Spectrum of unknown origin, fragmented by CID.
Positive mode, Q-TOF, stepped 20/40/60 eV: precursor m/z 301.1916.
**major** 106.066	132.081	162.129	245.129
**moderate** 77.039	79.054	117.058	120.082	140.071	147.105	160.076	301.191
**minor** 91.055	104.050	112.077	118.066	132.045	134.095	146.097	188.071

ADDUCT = [M+H]+
NEUTRAL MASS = 300.1838
FRAGMENTS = 245.129 C14H17N2O2+; 162.129 C11H16N+; 106.066 C7H8N+
FORMULA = C18H24N2O2
SMILES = c1(N2CC(C(=O)NC3CC3)CC2=O)ccccc1C(C)CC
